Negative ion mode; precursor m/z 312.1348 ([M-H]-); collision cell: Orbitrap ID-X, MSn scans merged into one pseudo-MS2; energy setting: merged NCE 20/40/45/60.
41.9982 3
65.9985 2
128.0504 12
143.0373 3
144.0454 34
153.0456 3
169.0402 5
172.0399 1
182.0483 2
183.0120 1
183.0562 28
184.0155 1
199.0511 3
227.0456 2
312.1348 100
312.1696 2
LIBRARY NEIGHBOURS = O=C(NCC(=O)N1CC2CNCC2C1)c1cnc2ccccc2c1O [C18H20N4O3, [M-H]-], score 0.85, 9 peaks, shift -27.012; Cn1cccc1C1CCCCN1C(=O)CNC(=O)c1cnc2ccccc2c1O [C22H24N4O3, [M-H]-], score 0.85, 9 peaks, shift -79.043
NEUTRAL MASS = 313.1426
FORMULA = C17H19N3O3
NAME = 4-hydroxy-N-[2-(3-methylpyrrolidin-1-yl)-2-oxoethyl]quinoline-3-carboxamide
SMILES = CC1CCN(C(=O)CNC(=O)c2c[nH]c3ccccc3c2=O)C1
